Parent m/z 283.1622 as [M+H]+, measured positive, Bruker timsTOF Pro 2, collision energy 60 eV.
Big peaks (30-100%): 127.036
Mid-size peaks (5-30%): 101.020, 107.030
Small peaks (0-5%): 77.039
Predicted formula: C15H20F2N2O
State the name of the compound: N-cyclopentyl-N-[(2,5-difluorophenyl)methyl]-2-(methylamino)acetamide
Structure, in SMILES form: CNCC(=O)N(Cc1cc(F)ccc1F)C1CCCC1
